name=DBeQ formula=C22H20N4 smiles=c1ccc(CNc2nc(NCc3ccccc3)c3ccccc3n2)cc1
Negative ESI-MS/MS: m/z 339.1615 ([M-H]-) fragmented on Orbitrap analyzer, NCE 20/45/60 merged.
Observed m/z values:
strong (>30%): 117.0454 339.1595 [C22H19N4-]
medium (5-30%): 131.0610 [C8H7N2-] 142.0406 [C8H4N3-]
weak (<5%): 207.0924 234.1027 [C15H12N3-]
